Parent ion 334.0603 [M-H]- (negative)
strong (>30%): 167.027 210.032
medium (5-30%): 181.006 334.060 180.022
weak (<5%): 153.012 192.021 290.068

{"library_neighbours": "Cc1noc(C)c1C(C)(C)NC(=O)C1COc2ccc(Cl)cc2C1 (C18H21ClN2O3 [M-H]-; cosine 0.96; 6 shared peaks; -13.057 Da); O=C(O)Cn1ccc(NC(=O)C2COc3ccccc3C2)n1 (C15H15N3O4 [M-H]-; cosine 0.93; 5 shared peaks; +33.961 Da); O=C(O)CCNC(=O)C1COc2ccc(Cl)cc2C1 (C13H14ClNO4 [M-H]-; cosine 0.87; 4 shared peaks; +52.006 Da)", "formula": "C15H14ClN3O4", "fragments": "210.032 C10H9ClNO2-; 181.006 C9H6ClO2-; 180.022 C9H7ClNO-; 167.027 C9H8ClO-", "groups": "carboxylic acid, amide, benzene ring, pyrazole, aryl chloride", "smiles": "c1c(Cl)ccc2c1CC(C(=O)Nc1ccn(CC(=O)O)n1)CO2", "instrument": "Bruker timsTOF Pro 2", "collision_energy": "stepped 20/40/60 eV", "ccs": "183.4"}
